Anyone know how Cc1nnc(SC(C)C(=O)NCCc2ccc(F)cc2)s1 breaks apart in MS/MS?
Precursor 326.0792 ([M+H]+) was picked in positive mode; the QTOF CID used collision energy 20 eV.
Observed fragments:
# +++ (over 30%)
187.0000
# ++ (5 to 30%)
188.9958
# + (up to 5%)
159.0047 / 326.0796 / 166.1028 / 83.0603 / 111.0555
CCS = 165.3
